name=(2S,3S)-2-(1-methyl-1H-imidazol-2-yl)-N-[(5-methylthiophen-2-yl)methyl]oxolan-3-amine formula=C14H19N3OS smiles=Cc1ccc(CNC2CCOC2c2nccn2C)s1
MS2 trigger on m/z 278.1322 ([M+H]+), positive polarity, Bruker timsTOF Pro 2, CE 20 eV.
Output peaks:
111.027 999 C6H7S+
150.104 73 C8H12N3+
168.114 343 C8H14N3O+
180.114 44 C9H14N3O+
193.079 20
278.133 62 C14H20N3OS+
